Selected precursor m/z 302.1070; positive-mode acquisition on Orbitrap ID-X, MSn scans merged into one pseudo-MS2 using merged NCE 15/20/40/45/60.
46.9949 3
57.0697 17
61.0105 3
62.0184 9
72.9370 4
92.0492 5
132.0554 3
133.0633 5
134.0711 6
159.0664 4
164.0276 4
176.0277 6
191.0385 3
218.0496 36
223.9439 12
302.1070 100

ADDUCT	[M+H]+
FORMULA	C14H15N5OS
PRECURSOR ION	C14H16N5OS+
FRAGMENTS	218.0496 C9H8N5S+; 92.0492 C6H6N+; 57.0697 C4H9+
DIAGNOSTIC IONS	57.0697 = butyl cation
SMILES	CC(C)CC(=O)Nc1cccc(-c2nn3cnnc3s2)c1
